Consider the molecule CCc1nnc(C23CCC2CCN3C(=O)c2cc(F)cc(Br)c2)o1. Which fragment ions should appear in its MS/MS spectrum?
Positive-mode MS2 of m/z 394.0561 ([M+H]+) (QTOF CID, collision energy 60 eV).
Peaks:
Small peaks (<5%) at m/z 94.0215,190.9496,112.0325,94.0658,121.0773,202.0660,93.0582,107.0501.
Mid-size peaks (5-30%) at m/z 200.9462,77.0391.
Big peaks (>30%) at m/z 172.9403,200.9350.
CCS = 185.6
